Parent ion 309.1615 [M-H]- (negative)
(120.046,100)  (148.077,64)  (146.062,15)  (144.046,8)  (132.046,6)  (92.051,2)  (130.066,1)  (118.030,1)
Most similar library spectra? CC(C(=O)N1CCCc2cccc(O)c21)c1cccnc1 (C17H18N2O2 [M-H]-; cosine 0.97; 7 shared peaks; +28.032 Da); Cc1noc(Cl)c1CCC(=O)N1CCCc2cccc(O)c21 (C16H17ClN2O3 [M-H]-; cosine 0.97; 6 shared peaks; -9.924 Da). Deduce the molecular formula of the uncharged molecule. C19H22N2O2. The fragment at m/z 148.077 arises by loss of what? C10H11NO. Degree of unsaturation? 10. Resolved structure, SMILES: Cc1cccc(C)c1NCC(=O)N1CCCc2cccc(O)c21. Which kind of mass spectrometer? Bruker timsTOF Pro 2. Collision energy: 60 eV. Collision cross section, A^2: 176.1.
